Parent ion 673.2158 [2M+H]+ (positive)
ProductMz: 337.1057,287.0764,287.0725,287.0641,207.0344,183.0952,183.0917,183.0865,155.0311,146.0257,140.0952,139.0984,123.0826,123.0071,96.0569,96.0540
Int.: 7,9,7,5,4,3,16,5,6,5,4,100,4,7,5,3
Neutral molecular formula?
C12H15F3N4O4
Q: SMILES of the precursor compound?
COC(CC(=O)N1Cc2nnc(C)n2CC1C(=O)O)C(F)(F)F
Instrument:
Bruker timsTOF Pro 2
Collision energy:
60 eV
CCS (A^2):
241.9
